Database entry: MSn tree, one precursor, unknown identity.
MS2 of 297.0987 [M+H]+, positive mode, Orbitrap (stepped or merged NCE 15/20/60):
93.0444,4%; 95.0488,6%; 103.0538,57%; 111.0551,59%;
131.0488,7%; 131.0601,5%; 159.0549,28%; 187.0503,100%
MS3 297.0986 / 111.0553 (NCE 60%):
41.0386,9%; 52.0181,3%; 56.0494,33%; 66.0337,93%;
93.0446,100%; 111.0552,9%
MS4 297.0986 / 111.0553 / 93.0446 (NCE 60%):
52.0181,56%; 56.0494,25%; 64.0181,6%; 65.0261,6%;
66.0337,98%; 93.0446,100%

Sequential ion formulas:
C15H13N4O3+, minus C10H6N2O2 gives C5H7N2O+, minus H2O gives C5H5N2+
Question: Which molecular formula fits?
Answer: C15H12N4O3
Question: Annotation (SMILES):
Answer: O=C(Cc1n[nH]c(=O)c2ccccc12)Nc1ccc[nH]c1=O
